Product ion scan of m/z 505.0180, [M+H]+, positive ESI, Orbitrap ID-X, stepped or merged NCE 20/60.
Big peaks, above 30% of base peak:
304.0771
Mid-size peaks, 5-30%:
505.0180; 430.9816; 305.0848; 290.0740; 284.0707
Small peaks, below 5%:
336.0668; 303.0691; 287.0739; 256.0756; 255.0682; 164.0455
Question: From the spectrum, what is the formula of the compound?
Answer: C17H15F2IN4O4
Question: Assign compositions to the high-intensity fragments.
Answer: 430.9816 C14H10F2IN4O2+, 305.0848 C14H11F2N4O2+
Question: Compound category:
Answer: Organoheterocyclic compounds > Pyridopyrimidines > Pyrido2,3-dpyrimidines
Question: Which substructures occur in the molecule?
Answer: alcohol, aniline nitrogen, benzene ring, pyridine, pyrimidine, aryl fluoride
Question: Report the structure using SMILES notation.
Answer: Cn1c(=O)c(F)c(Nc2ccc(I)cc2F)c2c(=O)n(CC(O)CO)cnc21
